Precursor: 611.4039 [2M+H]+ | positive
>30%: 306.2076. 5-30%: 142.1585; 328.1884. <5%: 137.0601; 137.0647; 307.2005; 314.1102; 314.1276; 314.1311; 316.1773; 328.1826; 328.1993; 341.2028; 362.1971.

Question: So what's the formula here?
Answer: C18H27NO3
Question: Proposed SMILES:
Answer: COc1ccc(CC(=O)N2CCCC(C(C)(C)C)C2)cc1O
Question: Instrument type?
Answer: Bruker timsTOF Pro 2
Question: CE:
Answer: stepped 20/40/60 eV
Question: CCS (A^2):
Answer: 253.3
